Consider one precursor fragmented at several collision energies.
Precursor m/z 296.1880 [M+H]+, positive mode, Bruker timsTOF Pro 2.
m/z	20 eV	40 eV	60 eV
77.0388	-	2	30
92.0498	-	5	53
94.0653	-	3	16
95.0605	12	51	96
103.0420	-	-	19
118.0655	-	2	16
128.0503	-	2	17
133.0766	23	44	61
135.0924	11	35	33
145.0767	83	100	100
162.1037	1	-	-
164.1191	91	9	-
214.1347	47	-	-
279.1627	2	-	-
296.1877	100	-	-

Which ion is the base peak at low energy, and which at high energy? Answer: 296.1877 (C17H22N5+) and 145.0767 (C9H9N2+), respectively.
Question: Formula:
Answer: C17H21N5
Question: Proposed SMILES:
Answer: Cn1cc(C2CCCN2Cc2nc3ccccc3n2C)cn1
Question: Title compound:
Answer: 1-methyl-2-{[2-(1-methyl-1H-pyrazol-4-yl)pyrrolidin-1-yl]methyl}-1H-1,3-benzodiazole
